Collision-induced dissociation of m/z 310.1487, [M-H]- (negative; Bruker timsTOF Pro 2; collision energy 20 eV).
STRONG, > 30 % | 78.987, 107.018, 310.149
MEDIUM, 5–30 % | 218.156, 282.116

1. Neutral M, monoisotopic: 311.1555
2. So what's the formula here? C16H25NO3S
3. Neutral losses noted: C2H4 (ethylene) to 282.116
4. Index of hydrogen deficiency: 5
5. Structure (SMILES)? O=S(=O)(CC)CC(=O)NCCCc1ccc(C(C)C)cc1
